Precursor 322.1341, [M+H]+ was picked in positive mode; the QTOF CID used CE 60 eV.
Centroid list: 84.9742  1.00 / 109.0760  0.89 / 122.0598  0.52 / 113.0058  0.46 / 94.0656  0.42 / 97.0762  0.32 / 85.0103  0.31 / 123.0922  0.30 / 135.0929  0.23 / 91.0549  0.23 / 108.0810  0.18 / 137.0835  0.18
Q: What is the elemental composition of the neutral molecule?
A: C14H19N5O2S
Q: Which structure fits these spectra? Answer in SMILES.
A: CCc1nnsc1C(=O)NC1CCOC1c1cnn(C)c1C
